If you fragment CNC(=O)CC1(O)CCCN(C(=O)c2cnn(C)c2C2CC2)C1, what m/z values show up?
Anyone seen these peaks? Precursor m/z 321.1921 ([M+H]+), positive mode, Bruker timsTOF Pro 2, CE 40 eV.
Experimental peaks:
mz,intensity
80.049,7
93.057,3
94.065,10
96.081,14
105.045,4
106.052,3
121.076,100
149.071,58
155.118,2
Ion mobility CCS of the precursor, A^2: 173.2
